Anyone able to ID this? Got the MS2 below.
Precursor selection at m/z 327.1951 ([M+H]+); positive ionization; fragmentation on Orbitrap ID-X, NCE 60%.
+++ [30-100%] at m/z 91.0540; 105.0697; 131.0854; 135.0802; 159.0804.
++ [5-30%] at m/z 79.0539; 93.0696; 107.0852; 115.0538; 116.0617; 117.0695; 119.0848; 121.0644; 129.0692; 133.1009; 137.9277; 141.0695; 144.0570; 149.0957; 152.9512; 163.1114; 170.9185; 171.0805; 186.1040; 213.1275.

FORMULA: C21H26O3
NAME: Acitretin
SMILES: COc1cc(C)c(C=CC(C)=CC=CC(C)=CC(=O)O)c(C)c1C
